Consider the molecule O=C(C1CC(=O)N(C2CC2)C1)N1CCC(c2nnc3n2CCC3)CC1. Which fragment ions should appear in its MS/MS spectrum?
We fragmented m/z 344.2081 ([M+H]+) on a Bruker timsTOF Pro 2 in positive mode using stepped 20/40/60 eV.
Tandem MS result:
30-100%: 193.1453, 247.1558, 275.1504, 344.2088. 5-30%: 110.0718, 176.1189, 191.1293, 287.1500.
Collision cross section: 173.2
